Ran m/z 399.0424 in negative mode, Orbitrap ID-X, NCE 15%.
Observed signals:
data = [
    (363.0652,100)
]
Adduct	[M+Cl]-
Formula	C19H13ClN4O2
Fragments	363.0652 C19H12ClN4O2-
Smiles	O=C(O)c1cccc(Nc2c(-c3cccc(Cl)c3)nc3cnccn23)c1
